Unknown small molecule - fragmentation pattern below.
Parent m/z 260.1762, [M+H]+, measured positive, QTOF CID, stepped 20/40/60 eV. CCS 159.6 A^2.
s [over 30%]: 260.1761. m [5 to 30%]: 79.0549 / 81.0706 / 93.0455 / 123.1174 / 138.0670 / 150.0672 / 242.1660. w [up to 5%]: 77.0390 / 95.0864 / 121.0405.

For [M+H]+ the neutral molecule weighs 260.1762 - 1.0073 = 259.1689.
Neutral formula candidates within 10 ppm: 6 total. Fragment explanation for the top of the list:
C15H21N3O +1.8 ppm, 100%
C12H22FN3O2 -2.6 ppm, 39%
C13H26NO2P -4.6 ppm, 34%
C14H26ClNO -5.3 ppm, 28%
C8H18FN9 +7.7 ppm, 52%
m/z 150.0672 unexplained by C8H18FN9; explained by C15H21N3O as C7H8N3O+.
We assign C15H21N3O, which fits the MS/MS peaks best (+1.8 ppm; RDBE = 7).
Fragment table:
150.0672 C7H8N3O+, loss of C8H14
138.0670 C6H8N3O+, loss of C9H14
123.1174 C9H15+, loss of C6H7N3O
93.0455 C5H5N2+, loss of C10H17NO
81.0706 C6H9+, loss of C9H13N3O
Likely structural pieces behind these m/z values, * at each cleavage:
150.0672 *CN(*)C(=O)c1ccnc(C)n1
138.0670 *N(*)C(=O)c1ccnc(C)n1
123.1174 *CCCC1CCCCC1*
93.0455 *c1ccnc(C)n1
Output: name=1-(2-methylpyrimidine-4-carbonyl)-decahydroquinoline; formula=C15H21N3O; smiles=Cc1nccc(C(=O)N2CCCC3CCCCC32)n1
